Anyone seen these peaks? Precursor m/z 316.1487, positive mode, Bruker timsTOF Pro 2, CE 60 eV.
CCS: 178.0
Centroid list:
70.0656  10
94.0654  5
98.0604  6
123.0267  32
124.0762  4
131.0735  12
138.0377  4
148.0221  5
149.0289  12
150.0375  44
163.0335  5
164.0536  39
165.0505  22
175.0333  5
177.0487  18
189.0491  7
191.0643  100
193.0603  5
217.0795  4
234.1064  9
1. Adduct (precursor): [M+H]+
2. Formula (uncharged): C17H21N3OS
3. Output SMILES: Cc1cccc2nc(N3CCN(C(=O)C4CCC4)CC3)sc12
